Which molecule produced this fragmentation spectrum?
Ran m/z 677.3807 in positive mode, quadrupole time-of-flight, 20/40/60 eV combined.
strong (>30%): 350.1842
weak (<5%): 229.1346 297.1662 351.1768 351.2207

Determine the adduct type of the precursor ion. [2M+Na]+. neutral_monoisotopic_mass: 327.1947. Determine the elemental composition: C19H25N3O2. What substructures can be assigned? amide, tertiary amine, pyridine, pyrrolidine, furan. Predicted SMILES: Cc1cc(C)c(C(=O)N2CCC(CN(C)Cc3cccnc3)C2)o1.
